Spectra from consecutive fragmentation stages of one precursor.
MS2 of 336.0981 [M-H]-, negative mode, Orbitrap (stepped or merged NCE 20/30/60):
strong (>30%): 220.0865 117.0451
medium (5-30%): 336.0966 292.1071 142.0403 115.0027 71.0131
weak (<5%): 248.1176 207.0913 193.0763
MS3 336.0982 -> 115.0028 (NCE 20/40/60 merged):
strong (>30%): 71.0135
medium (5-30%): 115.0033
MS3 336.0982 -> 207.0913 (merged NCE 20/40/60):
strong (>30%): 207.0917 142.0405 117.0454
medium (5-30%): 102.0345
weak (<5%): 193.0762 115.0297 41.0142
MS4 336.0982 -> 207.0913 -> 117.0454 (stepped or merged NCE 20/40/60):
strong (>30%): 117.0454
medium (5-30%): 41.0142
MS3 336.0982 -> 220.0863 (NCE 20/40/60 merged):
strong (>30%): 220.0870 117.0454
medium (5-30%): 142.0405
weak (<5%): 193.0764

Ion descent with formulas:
C18H14N3O4- -(C14H11N3)-> C4H3O4-
C18H14N3O4- -(C4H3NO4)-> C14H11N2-
C18H14N3O4- -(C4H4O4)-> C14H10N3-
formula: C18H15N3O4
smiles: O=C(O)CC(Nc1nc(-c2ccccc2)nc2ccccc12)C(=O)O
